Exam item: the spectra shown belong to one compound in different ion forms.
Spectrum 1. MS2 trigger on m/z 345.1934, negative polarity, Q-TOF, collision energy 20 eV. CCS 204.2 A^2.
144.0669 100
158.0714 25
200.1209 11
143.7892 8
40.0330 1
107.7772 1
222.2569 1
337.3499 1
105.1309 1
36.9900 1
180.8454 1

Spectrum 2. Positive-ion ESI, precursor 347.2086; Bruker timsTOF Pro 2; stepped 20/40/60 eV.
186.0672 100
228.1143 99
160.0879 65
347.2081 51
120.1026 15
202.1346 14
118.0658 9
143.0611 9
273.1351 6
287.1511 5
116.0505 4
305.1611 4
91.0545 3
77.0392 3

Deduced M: 346.2007 from 345.1934 as [M-H]-; 346.2013 from 347.2086 as [M+H]+.
Which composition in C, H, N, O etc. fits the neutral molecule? C18H26N4O3. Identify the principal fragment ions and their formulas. from the [M-H]- precursor, 200.1209 C12H14N3-, 158.0714 C9H8N3-, 144.0669 C6H10NO3-. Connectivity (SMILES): COCCC(CO)NC(=O)Nc1cc(-c2ccccc2)nn1C(C)C.
